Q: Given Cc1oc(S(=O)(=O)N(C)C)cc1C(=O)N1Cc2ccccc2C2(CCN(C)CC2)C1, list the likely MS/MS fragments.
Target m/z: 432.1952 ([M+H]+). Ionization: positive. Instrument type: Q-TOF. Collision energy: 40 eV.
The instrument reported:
124.0761/4(C7H10NO+)  129.0703/3(C10H9+)  157.1013/2(C12H13+)  158.0972/3(C11H12N+)  186.1282/10(C13H16N+)  200.1441/3(C14H18N+)  215.1544/4(C14H19N2+)  216.0332/80(C8H10NO4S+)  218.0305/5  432.1955/100(C22H30N3O4S+)
Collision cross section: 201.8
